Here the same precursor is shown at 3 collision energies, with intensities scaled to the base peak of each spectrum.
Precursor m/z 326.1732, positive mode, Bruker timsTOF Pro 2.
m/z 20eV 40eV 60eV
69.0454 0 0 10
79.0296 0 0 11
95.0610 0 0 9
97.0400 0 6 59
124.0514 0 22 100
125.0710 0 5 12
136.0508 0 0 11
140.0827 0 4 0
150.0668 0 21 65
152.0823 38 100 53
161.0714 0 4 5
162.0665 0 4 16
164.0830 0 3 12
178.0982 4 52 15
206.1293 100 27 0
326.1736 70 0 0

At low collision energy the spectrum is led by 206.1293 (C11H16N3O+); at high energy, 124.0514 (C5H6N3O+) takes over.
Q: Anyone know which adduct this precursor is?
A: [M+H]+
Q: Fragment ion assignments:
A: 206.1293 C11H16N3O+; 178.0982 C9H12N3O+; 164.0830 C8H10N3O+; 162.0665 C8H8N3O+; 152.0823 C7H10N3O+; 150.0668 C7H8N3O+; 136.0508 C6H6N3O+; 125.0710 C6H9N2O+
Q: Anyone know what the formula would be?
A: C16H19N7O
Q: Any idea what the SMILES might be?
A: CCn1ccnc(N2CCC(Nc3cnc(C#N)cn3)CC2)c1=O
